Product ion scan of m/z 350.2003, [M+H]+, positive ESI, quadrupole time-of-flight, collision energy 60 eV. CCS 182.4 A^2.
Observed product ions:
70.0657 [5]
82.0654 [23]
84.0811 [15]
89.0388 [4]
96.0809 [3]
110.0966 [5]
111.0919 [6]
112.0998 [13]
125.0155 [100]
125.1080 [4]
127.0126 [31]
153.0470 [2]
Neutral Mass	349.1921
Precursor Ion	C19H29ClN3O+
Fragments	125.0155 C7H6Cl+; 112.0998 C6H12N2+; 111.0919 C6H11N2+; 110.0966 C7H12N+; 89.0388 C7H5+; 84.0811 C5H10N+; 82.0654 C5H8N+; 70.0657 C4H8N+
Diagnostic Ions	125.0155 = chlorobenzyl; 70.0657 = pyrrolinium (proline/pyrrolidine immonium)
Formula	C19H28ClN3O
Rdbe	7
Groups	amide; tertiary amine; benzene ring; pyrrolidine; aryl chloride
Smiles	CCC(NC(=O)CN1CCC(N2CCCC2)C1)c1ccc(Cl)cc1
